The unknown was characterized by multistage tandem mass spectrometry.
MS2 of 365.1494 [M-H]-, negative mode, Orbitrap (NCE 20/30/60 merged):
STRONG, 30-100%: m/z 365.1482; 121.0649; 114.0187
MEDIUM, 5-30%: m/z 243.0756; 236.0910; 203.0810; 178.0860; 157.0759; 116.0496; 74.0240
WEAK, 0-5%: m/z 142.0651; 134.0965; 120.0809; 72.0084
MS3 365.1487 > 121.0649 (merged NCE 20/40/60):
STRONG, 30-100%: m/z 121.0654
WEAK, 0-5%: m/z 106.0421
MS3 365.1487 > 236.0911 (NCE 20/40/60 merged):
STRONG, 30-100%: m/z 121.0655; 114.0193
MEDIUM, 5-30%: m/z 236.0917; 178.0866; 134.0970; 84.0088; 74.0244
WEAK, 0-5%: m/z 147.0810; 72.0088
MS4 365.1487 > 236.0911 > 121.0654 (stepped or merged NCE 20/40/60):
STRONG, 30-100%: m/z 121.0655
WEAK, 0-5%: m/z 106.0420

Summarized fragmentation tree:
C21H21N2O4- -(C9H7N)-> C12H14NO4- -(C4H5NO3)-> C8H9O-
formula	C21H22N2O4
smiles	Cc1ccc(C)c(OCC(=O)NC(Cc2c[nH]c3ccccc23)C(=O)O)c1
